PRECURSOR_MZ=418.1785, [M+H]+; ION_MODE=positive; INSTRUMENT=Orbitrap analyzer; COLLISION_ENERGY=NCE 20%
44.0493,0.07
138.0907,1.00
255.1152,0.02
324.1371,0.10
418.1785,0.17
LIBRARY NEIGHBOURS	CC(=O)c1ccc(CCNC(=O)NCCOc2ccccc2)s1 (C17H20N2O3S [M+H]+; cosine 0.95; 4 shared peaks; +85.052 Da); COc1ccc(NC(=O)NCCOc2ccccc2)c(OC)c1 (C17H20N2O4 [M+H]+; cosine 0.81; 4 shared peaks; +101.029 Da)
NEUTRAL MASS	417.1722
CANDIDATE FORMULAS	C22H28NO5P (+1.7 ppm), C13H26ClF2N7O4 (+2.2 ppm), C21H27N3O4S (-2.4 ppm), C25H19N7 (+2.5 ppm), C13H25F6N3O5 (+3.3 ppm); 68 CHNOPSFCl formulas within 5 ppm
FORMULA	C21H27N3O4S
RDBE	10
GROUPS	sulfonamide, urea, benzene ring
SMILES	CCCS(=O)(=O)N1CCc2ccc(NC(=O)NCCOc3ccccc3)cc2C1
